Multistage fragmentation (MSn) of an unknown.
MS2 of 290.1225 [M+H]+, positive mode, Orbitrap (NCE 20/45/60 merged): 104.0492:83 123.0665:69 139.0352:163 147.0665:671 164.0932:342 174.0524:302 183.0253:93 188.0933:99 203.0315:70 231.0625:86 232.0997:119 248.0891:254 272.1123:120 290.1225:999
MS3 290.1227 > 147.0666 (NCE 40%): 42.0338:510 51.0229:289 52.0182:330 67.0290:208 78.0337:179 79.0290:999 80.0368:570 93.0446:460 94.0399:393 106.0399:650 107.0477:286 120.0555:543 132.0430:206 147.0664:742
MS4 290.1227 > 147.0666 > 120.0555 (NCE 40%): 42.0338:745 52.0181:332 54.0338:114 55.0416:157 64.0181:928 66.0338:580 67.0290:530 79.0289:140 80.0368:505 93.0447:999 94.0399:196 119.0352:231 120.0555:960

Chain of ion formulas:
C11H15F3N5O+ -(C4H8F3NO)-> C7H7N4+ -(CHN)-> C6H6N3+
Molecular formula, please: C11H14F3N5O
SMILES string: Cc1nc(NC(CO)CC(F)(F)F)c2cnn(C)c2n1
